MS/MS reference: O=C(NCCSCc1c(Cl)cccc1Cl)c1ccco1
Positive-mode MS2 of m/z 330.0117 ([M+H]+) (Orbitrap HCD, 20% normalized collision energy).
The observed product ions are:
<ms2>
<peak mz="95.0127" rel_int="0.03" ion="C5H3O2+"/>
<peak mz="138.0548" rel_int="0.97" ion="C7H8NO2+"/>
<peak mz="158.9762" rel_int="1.00" ion="C7H5Cl2+"/>
<peak mz="218.9796" rel_int="0.98" ion="C9H9Cl2S+"/>
<peak mz="330.0110" rel_int="0.03" ion="C14H14Cl2NO2S+"/>
</ms2>
